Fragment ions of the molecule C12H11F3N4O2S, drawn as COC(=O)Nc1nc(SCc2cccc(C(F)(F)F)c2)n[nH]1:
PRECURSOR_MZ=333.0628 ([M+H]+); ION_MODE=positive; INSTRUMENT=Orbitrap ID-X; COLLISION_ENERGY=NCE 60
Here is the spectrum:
43.029;3  88.009;9  97.051;5  109.045;19  129.023;7  130.031;22  140.043;6  159.042;100
